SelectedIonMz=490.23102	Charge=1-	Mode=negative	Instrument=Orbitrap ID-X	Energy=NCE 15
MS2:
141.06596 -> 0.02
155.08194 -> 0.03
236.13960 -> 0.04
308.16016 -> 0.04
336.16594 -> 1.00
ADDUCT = [M+HCOO]-
FORMULA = C22H31N5O5
PRECURSOR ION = C23H32N5O7-
GROUPS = amide, ketone, carbamate, benzene ring
SMILES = CC(C)CC(NC(=O)OCc1ccccc1)C(=O)NC(C(=O)NCC(=O)C=[N+]=[N-])C(C)C
NAME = Z-Lvg-chn2
